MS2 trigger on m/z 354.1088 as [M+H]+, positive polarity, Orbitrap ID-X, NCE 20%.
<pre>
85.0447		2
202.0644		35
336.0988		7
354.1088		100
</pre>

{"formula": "C13H18F3N3O3S", "precursor_ion": "C13H19F3N3O3S+", "rdbe": "5", "smiles": "O=C(Nc1ccc(S(=O)(=O)N(C)C)cn1)C(CC)CC(F)(F)F"}
